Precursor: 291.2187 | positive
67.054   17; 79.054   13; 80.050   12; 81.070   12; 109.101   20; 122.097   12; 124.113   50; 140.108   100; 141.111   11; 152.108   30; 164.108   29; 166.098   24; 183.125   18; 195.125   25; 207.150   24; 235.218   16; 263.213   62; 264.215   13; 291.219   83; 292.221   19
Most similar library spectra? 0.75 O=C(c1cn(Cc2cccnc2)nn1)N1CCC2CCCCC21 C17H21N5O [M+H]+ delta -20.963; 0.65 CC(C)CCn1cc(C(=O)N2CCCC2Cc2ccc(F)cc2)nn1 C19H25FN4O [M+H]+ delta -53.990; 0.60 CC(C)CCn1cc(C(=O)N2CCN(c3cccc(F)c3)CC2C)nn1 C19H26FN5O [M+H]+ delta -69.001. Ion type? [M+H]+. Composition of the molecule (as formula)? C16H26N4O. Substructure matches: amide; pyrrolidine. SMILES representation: n1(CCC(C)C)cc(C(=O)N2CCC3CCCCC32)nn1. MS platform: Bruker timsTOF Pro 2. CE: 20/40/60 eV combined. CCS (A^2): 175.3.
